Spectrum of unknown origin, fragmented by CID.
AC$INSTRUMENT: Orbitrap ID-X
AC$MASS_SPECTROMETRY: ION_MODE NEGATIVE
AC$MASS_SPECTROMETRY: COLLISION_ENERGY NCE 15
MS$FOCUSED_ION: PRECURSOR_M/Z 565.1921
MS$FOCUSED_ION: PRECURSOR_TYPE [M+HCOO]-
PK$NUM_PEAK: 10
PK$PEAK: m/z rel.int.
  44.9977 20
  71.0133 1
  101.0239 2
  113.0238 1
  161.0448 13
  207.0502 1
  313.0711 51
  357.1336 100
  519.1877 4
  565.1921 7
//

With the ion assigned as [M+HCOO]-, the free molecule has mass 565.1921 - 44.9982 = 520.1939.
5 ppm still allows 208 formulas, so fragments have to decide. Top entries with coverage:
C26H31F2N2O5P +0.1 ppm, 100%
C26H31F3N4S2 -0.6 ppm, 100%
C20H25FN10O6 -0.7 ppm, 100%
C26H32O11 -1.1 ppm, 100%
Tied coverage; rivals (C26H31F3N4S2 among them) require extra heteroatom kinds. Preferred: C26H32O11, -1.1 ppm, RDBE 11.
Given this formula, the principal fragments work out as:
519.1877 C26H31O11-, loss of formic acid from the adduct (CH2O2)
357.1336 C20H21O6-, loss of C7H12O7
161.0448 C6H9O5-, loss of C21H24O8
44.9977 CHO2-, loss of C26H32O11
Cleaved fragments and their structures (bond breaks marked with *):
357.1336 *Oc1ccc(C2OCC3C(c4ccc(O)c(OC)c4)OCC23)cc1OC
161.0448 *C1OC(CO)C(O)C(O)C1O
Compound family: Lignans, neolignans and related compounds / Lignan glycosides
Producer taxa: Cistanche tubulosa, Cistanche phelypaea, Balanophora japonica, among others
Annotated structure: Epipinoresinol-4'-O-|A-D-glucoside (C26H32O11), COc1cc(C2OCC3C(c4ccc(OC5OC(CO)C(O)C(O)C5O)c(OC)c4)OCC23)ccc1O
